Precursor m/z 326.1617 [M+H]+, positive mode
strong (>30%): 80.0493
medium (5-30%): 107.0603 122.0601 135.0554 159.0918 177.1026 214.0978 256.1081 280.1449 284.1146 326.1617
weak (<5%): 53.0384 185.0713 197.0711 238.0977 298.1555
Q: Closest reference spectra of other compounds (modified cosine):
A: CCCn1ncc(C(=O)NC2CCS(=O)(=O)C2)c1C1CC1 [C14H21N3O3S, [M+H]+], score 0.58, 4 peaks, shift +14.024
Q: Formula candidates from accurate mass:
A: C14H28FNO2S2 (-0.4 ppm), C17H19N5O2 (+1.7 ppm), C9H20F5N5O2 (+2.2 ppm), C13H24FNO7 (+2.3 ppm), C14H23ClF3N3 (+3.6 ppm); 15 CHNOPSFCl formulas within 5 ppm
Q: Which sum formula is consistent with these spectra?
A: C17H19N5O2
Q: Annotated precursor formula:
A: C17H20N5O2+
Q: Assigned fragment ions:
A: 284.1146 C14H14N5O2+; 135.0554 C7H7N2O+; 122.0601 C7H8NO+; 107.0603 C6H7N2+; 80.0493 C5H6N+
Q: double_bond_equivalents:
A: 11
Q: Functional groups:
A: amide, benzene ring
Q: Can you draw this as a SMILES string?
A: CC(C)n1nnc2ccc(NC(=O)CCn3cccc3)cc2c1=O
Q: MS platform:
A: Orbitrap ID-X
Q: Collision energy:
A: merged NCE 20/30/60
